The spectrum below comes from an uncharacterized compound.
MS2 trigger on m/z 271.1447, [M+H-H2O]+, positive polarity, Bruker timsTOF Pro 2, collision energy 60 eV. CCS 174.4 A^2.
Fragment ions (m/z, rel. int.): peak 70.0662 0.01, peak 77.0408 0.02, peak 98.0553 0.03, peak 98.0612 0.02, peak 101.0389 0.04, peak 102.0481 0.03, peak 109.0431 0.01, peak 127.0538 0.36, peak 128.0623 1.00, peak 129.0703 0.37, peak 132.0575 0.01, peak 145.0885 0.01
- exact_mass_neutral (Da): 288.1474
- Can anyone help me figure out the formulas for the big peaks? 129.0703 C10H9+, 128.0623 C10H8+, 127.0538 C10H7+
- formula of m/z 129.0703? C10H9+
- Which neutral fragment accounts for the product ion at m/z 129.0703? C6H10N2O2
- Which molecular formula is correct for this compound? C16H20N2O3
- State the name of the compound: N-[(2-hydroxy-2,3-dihydro-1H-inden-2-yl)methyl]-1-methyl-5-oxopyrrolidine-2-carboxamide
- SMILES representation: CN1C(=O)CCC1C(=O)NCC1(O)Cc2ccccc2C1
